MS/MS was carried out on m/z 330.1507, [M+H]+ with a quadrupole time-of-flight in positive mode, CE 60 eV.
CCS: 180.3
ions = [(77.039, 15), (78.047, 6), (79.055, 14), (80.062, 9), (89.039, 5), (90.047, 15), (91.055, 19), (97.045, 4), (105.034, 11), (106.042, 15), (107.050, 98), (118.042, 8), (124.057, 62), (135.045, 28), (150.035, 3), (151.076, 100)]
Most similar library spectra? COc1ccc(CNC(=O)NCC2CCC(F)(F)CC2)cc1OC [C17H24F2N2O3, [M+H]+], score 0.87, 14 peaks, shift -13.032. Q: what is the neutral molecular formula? C19H20FNO3. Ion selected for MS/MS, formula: C19H21FNO3+. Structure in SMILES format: COc1ccc(CC(=O)N2CCCc3ccc(F)cc32)cc1OC.
